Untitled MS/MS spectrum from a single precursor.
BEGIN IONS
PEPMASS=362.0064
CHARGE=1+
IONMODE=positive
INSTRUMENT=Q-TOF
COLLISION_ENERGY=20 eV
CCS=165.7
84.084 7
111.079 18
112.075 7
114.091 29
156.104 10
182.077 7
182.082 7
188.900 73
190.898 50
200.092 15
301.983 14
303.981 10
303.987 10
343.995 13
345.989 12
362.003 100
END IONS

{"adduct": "[M+H]+", "formula": "C13H16BrNO4S", "smiles": "O=C(O)CCN(CC1CCCO1)C(=O)c1sccc1Br"}
